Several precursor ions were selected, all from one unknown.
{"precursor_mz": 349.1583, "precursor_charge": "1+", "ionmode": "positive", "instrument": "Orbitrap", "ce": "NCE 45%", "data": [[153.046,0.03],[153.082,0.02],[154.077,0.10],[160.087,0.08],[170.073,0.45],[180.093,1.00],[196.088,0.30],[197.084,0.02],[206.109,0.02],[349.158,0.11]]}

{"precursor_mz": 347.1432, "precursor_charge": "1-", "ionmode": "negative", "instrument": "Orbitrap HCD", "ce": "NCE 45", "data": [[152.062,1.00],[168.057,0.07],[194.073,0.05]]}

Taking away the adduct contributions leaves 348.1510 from 349.1583 as [M+H]+, 348.1505 from 347.1432 as [M-H]-.
Formula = C16H18F2N6O
Fragments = from the [M-H]- precursor, 152.062 C7H7FN3-
Smiles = Cc1nc(N2CCN(c3ncnc(C4CC4)c3F)CC2)[nH]c(=O)c1F
